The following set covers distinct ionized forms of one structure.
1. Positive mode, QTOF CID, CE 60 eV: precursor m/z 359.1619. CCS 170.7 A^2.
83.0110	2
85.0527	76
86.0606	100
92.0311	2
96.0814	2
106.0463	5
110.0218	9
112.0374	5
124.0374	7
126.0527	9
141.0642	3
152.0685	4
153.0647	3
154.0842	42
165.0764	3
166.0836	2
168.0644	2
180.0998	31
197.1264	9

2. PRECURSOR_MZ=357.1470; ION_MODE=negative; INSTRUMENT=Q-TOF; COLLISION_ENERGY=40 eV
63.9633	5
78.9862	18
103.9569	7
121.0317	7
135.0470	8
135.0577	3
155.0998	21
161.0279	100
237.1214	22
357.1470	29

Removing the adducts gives 358.1546 from 359.1619 as [M+H]+, 358.1543 from 357.1470 as [M-H]-.
Q: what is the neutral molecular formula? C14H25F3N2O3S
Fragment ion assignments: from the [M+H]+ precursor, 197.1264 C8H16F3N2+; 180.0998 C8H13F3N+; 154.0842 C6H11F3N+; 86.0606 C4H8NO+; 85.0527 C4H7NO+
Any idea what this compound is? 1-[2,2-dimethyl-4-(2,2,2-trifluoroethyl)piperazin-1-yl]-2-(2-methylpropane-2-sulfonyl)ethan-1-one
Suggested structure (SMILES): O=S(=O)(CC(=O)N1CCN(CC(F)(F)F)CC1(C)C)C(C)(C)C
